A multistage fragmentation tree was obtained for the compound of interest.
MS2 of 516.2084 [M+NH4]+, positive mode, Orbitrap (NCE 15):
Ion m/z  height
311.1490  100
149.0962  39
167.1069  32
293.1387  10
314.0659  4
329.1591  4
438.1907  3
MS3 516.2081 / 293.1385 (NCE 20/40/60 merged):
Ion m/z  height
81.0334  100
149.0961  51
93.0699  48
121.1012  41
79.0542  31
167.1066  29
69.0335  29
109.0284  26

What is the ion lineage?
C23H34NO12+, minus C7H13NO7 gives C16H21O5+
FORMULA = C23H30O12
CLASS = Lipids and lipid-like molecules > Saccharolipids
NP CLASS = Shikimates and Phenylpropanoids > Phenolic acids (C6-C1) > Gallotannins
SMILES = CC(C)(O)C1CC=C(C(=O)OCC2OC(Oc3c(O)cc(C(=O)O)cc3O)C(O)C(O)C2O)CC1
MAIN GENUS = Eucalyptus
